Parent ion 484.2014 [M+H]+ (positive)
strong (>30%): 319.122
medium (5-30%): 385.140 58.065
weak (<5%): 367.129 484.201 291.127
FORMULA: C24H29N5O4S
FRAGMENTS: 319.122 C15H19N4O2S+, 58.065 C3H8N+
CLASS: Benzenoids > Benzene and substituted derivatives > Benzoic acids and derivatives
NAME: ETHYL 4-[2-({6-[4-(CYCLOPROPYLCARBAMOYL)PIPERIDIN-1-YL]PYRIMIDIN-4-YL}SULFANYL)ACETAMIDO]BENZOATE
SMILES: CCOC(=O)c1ccc(NC(=O)CSc2cc(N3CCC(C(=O)NC4CC4)CC3)ncn2)cc1
INSTRUMENT: Orbitrap ID-X
COLLISION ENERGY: NCE 30%
